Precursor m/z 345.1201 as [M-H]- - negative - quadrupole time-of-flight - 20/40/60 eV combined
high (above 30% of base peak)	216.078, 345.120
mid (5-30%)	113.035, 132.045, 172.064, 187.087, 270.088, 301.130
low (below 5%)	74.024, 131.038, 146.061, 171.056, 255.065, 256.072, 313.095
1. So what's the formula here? C16H18N4O5
2. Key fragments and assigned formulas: 301.130 C15H17N4O3-; 270.088 C14H12N3O3-; 216.078 C11H10N3O2-; 187.087 C11H11N2O-; 172.064 C10H8N2O-; 113.035 C4H5N2O2-; 74.024 C2H4NO2-
3. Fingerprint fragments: 74.024 = glycinate
4. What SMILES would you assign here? COc1ccc(C)cc1-n1ccc(C(=O)NCC(=O)NCC(=O)O)n1
